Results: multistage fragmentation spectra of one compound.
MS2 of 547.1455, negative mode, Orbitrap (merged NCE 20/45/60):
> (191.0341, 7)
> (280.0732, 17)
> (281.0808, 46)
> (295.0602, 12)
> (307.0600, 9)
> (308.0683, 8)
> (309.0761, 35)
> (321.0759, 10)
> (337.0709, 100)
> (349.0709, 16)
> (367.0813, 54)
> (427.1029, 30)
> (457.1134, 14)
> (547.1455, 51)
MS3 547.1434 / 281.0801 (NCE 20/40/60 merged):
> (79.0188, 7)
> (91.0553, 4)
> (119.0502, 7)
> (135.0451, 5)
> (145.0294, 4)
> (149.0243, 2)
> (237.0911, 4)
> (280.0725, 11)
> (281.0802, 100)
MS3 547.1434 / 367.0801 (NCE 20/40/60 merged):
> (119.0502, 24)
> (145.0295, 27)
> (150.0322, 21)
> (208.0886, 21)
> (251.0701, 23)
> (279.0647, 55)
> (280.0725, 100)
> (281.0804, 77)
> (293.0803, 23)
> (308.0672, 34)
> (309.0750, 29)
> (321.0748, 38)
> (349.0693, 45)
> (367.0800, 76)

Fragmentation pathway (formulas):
C26H27O13-, minus C9H14O9 gives C17H13O4-
C26H27O13-, minus C6H12O6 gives C20H15O7-
Adduct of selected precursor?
[M-H]-
Give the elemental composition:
C26H28O13
Chemical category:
Flavonoid glycosides
Anyone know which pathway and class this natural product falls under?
Shikimates and Phenylpropanoids > Flavonoids > Flavones
Putative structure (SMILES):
O=c1cc(-c2ccccc2)oc2c(C3OCC(O)C(O)C3O)c(O)c(C3OC(CO)C(O)C(O)C3O)c(O)c12
Which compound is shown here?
Chrysin 6-C-glucoside 8-C-arabinoside
Which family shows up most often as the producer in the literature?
Lamiaceae
